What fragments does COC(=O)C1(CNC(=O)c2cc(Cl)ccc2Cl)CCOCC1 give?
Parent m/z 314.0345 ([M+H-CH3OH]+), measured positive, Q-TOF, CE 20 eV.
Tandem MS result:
masses = np.array([79.0547,97.0651,172.9561,189.9822,256.0301,268.0313,286.0405,314.0350])
heights = np.array([3.5,100.0,47.8,12.4,47.5,10.2,62.8,14.8])
